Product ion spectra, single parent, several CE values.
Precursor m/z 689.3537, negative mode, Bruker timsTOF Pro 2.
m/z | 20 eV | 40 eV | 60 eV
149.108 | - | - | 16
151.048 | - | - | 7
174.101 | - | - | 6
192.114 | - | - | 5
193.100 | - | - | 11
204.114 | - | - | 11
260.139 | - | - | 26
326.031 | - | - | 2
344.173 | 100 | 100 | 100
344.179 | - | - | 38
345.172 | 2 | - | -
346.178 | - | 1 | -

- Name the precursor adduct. [2M-H]-
- What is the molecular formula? C17H23N5O3
- What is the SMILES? Cc1noc(C2CC(O)CN2C(=O)c2cc(C3CCCCC3)n[nH]2)n1
